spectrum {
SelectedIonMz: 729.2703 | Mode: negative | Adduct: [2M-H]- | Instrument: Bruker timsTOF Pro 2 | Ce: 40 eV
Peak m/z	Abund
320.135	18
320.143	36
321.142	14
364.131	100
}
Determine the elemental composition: C20H19N3O4. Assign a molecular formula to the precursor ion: C40H37N6O8-. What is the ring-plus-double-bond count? 13.
